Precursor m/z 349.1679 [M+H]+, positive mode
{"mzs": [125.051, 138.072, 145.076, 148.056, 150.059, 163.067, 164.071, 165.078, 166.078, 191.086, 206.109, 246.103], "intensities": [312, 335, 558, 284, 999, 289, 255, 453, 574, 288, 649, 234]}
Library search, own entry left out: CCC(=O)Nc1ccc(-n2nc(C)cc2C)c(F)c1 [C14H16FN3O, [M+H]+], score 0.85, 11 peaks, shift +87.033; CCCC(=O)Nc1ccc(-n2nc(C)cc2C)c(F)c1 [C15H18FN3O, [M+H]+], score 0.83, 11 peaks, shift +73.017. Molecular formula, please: C17H21FN4O3. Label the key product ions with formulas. 206.109 C11H13FN3+, 163.067 C9H8FN2+, 150.059 C8H7FN2+, 148.056 C9H7FN+, 138.072 C8H9FN+. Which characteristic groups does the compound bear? amide, carbamate, benzene ring, pyrazole, aryl fluoride. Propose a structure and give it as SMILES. CCOC(=O)NCCC(=O)Nc1ccc(-n2nc(C)cc2C)c(F)c1. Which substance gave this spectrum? ethyl N-(2-{[4-(3,5-dimethyl-1H-pyrazol-1-yl)-3-fluorophenyl]carbamoyl}ethyl)carbamate. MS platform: Bruker timsTOF Pro 2. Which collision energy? 60 eV. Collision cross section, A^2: 189.3.
